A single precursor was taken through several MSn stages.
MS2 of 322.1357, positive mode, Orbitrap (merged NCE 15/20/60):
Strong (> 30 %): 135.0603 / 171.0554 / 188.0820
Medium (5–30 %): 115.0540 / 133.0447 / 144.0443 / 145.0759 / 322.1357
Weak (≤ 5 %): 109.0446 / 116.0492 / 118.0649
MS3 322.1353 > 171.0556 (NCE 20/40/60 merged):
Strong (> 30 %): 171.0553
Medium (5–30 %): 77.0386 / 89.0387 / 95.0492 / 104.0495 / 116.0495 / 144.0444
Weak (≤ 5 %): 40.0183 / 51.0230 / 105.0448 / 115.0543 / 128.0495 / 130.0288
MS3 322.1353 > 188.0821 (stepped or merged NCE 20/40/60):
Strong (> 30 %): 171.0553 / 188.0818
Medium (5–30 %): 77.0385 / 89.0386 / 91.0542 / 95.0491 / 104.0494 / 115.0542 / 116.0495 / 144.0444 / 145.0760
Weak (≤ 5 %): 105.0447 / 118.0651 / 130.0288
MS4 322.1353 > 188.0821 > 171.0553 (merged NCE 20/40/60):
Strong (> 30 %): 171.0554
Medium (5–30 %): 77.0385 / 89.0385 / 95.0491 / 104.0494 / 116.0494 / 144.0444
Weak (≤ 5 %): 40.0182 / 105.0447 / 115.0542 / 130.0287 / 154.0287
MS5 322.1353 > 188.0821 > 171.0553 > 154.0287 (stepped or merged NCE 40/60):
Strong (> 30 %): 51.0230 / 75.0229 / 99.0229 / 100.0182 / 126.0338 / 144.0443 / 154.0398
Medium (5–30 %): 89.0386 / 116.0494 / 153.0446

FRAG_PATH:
C19H17FN3O+ -(C9H10FN)-> C10H7N2O+
C19H17FN3O+ -(C9H7F)-> C10H10N3O+ -(H3N)-> C10H7N2O+ -(H3N)-> C10H4NO+
Precursor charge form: [M+H]+
Proposed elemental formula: C19H16FN3O
Canonical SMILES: O=C(NC1CCc2ccc(F)cc21)c1cn[nH]c1-c1ccccc1
